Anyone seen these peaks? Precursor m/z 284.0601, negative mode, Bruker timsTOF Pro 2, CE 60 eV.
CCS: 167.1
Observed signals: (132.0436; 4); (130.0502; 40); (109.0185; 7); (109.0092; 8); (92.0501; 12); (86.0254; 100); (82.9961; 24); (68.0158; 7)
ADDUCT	[M-H]-
FORMULA	C12H15NO5S
SMILES	O=C(O)CC(NC(=O)C1COCCO1)c1cccs1
NAME	3-[(1,4-dioxan-2-yl)formamido]-3-(thiophen-2-yl)propanoic acid
